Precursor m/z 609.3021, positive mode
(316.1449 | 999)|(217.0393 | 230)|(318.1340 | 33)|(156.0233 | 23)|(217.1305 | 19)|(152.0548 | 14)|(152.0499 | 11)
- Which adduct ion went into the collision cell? [2M+Na]+
- what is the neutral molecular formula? C15H23N3OS
- Deduce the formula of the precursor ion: C30H46N6NaO2S2+
- Please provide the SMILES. N(C)(CC1CCC1)C(=O)NC(c1nc(C)cs1)C1CC1
- Instrument: Bruker timsTOF Pro 2
- CE: 60 eV
- Collision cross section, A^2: 244.5
